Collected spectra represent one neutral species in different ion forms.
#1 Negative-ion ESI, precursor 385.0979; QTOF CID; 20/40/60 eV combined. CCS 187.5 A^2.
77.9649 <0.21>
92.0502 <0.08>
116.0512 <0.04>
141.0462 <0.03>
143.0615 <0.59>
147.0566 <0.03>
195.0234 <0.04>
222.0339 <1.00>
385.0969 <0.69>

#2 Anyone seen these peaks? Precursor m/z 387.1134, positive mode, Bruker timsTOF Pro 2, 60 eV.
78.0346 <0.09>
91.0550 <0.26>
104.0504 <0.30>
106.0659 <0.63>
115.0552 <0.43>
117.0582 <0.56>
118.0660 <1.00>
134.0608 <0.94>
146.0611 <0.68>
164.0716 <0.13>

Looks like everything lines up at 386.1052 from 385.0979 as [M-H]-, 386.1061 from 387.1134 as [M+H]+ neutral.
formula: C18H18N4O4S
fragments: from the [M-H]- precursor, 222.0339 C9H8N3O2S-; 195.0234 C8H7N2O2S-; 143.0615 C9H7N2-; 92.0502 C6H6N-; 77.9649 NO2S-
smiles: O=C(O)C(CNS(=O)(=O)c1cnn(-c2ccccc2)c1)Cc1ccccn1
